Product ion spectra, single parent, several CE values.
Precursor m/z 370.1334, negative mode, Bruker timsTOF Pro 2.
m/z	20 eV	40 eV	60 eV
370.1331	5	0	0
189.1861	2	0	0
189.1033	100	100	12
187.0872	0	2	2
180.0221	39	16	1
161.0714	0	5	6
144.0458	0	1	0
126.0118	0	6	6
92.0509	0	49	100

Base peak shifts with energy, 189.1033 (C11H13N2O-) first, then 92.0509 (C6H6N-) at the top of the ramp.
Adduct	[M-H]-
Fragments	189.1033 C11H13N2O-; 180.0221 C9H7ClNO-; 92.0509 C6H6N-
Formula	C20H22ClN3O2
Smiles	O=C(CCN1CCCC1C(=O)Nc1ccccc1)Nc1cccc(Cl)c1
